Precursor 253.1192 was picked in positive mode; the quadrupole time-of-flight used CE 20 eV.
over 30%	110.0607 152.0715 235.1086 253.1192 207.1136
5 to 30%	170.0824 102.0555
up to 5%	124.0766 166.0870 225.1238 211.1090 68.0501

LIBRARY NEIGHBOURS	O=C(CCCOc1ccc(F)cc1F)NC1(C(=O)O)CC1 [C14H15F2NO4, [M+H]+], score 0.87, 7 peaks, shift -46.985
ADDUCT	[M+H]+
CANDIDATE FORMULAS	C9H17FN2O5 (-0.9 ppm), C12H16N2O4 (+3.6 ppm), C13H17FN2S (+9.0 ppm); 15 CHNOPSFCl formulas within 10 ppm
FORMULA	C12H16N2O4
FRAGMENTS	235.1086 C12H15N2O3+, 152.0715 C8H10NO2+, 110.0607 C6H8NO+
SMILES	Cc1noc(C)c1CCC(=O)NC1(C(=O)O)CC1
